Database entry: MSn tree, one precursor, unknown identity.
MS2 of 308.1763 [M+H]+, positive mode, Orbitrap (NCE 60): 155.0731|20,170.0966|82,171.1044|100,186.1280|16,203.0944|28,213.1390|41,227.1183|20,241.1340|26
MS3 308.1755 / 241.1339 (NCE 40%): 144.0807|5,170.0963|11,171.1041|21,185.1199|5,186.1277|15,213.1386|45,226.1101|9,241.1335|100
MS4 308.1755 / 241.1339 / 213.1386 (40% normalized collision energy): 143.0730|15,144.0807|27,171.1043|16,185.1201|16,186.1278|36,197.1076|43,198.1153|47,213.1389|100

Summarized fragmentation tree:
C19H22N3O+, minus C4H5N gives C15H17N2O+, minus CO gives C14H17N2+
What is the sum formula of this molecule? C19H21N3O
Give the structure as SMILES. CC(C)c1cc(C(=O)NCCn2cccc2)c2ccccc2n1
